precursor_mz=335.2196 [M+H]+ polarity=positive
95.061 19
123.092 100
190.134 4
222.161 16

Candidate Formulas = C13H27FN6O3 (-1.6 ppm), C16H26N6O2 (+1.8 ppm), C18H32F2OS (-5.6 ppm); 23 CHNOPSFCl formulas within 10 ppm
Formula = C16H26N6O2
Smiles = CCn1cc(CCN2CC(OC)CC2c2n[nH]c(=O)n2CC)cn1
Instrument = Bruker timsTOF Pro 2
Collision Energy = 40 eV
Ccs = 179.0
